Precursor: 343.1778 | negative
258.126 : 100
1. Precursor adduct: [M-H]-
2. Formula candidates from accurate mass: C18H24N4O3 (+0.7 ppm), C11H24N10OS (-1.3 ppm), C18H32O2S2 (+2.0 ppm), C12H25N8O2P (+3.7 ppm), C10H29ClN8OS (-6.6 ppm); 44 CHNOPSFCl formulas within 10 ppm
3. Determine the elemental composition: C18H24N4O3
4. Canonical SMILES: Cc1nc2ccc(NC(=O)C3CCN(C(=O)NC(C)C)CC3)cc2o1
5. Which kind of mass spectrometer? Bruker timsTOF Pro 2
6. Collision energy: 20 eV
7. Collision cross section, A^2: 200.6
